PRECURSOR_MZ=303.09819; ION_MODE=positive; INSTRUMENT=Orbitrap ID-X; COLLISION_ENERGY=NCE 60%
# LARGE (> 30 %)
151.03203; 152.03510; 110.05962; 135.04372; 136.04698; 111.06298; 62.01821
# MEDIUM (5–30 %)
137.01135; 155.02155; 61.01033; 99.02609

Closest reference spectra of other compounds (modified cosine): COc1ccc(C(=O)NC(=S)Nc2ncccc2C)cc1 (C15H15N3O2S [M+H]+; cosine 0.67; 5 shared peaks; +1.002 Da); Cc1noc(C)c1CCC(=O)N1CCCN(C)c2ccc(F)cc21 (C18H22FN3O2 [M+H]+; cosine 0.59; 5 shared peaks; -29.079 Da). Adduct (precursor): [M+H-H2O]+. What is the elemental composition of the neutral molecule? C15H16N2O6. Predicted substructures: ester, lactone, amide. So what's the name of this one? 2-[(5-methyl-1,2-oxazol-3-yl)amino]-2-oxoethyl 2-oxohexahydro-2H-3,5-methanocyclopenta[b]furan-7-carboxylate. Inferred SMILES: Cc1cc(NC(=O)COC(=O)C2C3CC4OC(=O)C2C4C3)no1.
